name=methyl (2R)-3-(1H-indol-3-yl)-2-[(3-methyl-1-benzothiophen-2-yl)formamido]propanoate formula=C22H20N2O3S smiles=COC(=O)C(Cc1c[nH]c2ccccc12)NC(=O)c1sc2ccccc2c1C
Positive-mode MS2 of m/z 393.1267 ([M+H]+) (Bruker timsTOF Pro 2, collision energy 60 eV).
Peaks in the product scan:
147.027 100 C9H7S+
175.022 92 C10H7OS+
103.055 8
115.055 5 C9H7+
68.980 2
CCS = 188.2
